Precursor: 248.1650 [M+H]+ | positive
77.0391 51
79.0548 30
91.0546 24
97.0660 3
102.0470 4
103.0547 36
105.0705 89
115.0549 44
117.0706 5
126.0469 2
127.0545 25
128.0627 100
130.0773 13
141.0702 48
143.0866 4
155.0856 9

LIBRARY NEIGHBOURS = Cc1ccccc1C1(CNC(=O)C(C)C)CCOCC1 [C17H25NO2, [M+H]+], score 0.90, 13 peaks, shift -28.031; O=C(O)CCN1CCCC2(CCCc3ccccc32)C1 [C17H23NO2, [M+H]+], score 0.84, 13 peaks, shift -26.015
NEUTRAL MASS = 247.1572
FORMULA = C15H21NO2
FRAGMENTS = 141.0702 C11H9+, 128.0627 C10H8+, 115.0549 C9H7+, 105.0705 C8H9+, 77.0391 C6H5+
RDBE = 6
SMILES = CC(=O)NCC1(c2ccccc2C)CCOCC1
INSTRUMENT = Bruker timsTOF Pro 2
COLLISION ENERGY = 60 eV
CCS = 155.7
